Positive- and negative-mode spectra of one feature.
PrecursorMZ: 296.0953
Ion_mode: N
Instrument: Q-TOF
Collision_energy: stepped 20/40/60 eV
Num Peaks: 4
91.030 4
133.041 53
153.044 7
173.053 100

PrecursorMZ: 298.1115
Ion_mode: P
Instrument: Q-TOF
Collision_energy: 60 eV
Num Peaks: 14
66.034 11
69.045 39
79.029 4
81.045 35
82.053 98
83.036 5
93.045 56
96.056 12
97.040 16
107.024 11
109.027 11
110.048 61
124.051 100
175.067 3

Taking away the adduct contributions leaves 297.1026 from 296.0953 as [M-H]-, 297.1042 from 298.1115 as [M+H]+.
1. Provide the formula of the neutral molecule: C12H13F2N5O2
2. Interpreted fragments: from the [M-H]- precursor, 173.053 C7H7F2N2O-; 133.041 C7H5N2O-; 91.030 C5H3N2-
3. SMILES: Cn1cc(NC(=O)Nc2cccc(OCC(F)F)n2)cn1
4. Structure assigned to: 1-[6-(2,2-difluoroethoxy)pyridin-2-yl]-3-(1-methyl-1H-pyrazol-4-yl)urea
